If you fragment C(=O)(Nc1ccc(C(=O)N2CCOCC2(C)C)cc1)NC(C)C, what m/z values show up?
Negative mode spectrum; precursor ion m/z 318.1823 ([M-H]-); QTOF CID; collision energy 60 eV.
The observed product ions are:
ABUNDANT: 92.052 / 117.047 / 131.061 | LESS ABUNDANT: 84.009 / 91.043 / 119.037 / 147.057 / 233.128
